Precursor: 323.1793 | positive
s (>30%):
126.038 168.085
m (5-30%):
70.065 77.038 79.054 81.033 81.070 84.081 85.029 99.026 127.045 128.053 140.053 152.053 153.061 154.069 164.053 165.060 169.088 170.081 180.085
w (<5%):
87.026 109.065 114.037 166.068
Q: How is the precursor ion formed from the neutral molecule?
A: [M+H]+
Q: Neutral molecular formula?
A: C17H26N2O2S
Q: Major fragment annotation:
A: 168.085 C9H14NS+; 126.038 C6H8NS+; 79.054 C6H7+
Q: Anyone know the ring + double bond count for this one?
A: 6
Q: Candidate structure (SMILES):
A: CCc1csc(C2CCCN(C(=O)CCC3CCCO3)C2)n1
Q: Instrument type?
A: Bruker timsTOF Pro 2
Q: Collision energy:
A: 60 eV
Q: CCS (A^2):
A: 167.7
